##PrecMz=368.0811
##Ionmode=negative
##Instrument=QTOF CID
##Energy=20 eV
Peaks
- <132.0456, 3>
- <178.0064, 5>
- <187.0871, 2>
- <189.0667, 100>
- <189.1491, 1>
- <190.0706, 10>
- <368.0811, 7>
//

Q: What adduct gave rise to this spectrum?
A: [M-H]-
Q: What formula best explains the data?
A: C19H16ClN3O3
Q: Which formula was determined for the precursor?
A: C19H15ClN3O3-
Q: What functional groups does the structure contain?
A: amide, benzene ring, aryl chloride
Q: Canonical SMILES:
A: CNC(=O)c1cccc(NC(=O)c2cc(-c3cccc(Cl)c3)no2)c1C
